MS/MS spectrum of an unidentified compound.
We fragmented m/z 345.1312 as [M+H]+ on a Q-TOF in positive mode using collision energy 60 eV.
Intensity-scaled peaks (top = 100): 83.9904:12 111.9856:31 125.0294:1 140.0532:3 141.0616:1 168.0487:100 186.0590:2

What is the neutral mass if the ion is [M+H]+? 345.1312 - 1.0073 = 344.1239 Da.
Within 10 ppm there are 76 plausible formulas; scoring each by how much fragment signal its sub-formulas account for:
C11H23F2N4O2PS -2.4 ppm, 100%
C13H18F2N6OS +2.4 ppm, 100%
C15H24N2O3S2 +3.2 ppm, 100%
C11H20F3N4O3P +4.1 ppm, 100%
Fragment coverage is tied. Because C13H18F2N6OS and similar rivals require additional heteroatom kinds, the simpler C15H24N2O3S2 is chosen (+3.2 ppm; RDBE 5).
Major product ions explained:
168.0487 C8H10NOS+, loss of C7H15NO2S
111.9856 C4H2NOS+, loss of C11H23NO2S
83.9904 C3H2NS+, loss of C12H23NO3S
ID: S1(=O)(=O)CCC(N(CCC)C(=O)c2csc(C(C)(C)C)n2)C1  FORMULA: C15H24N2O3S2
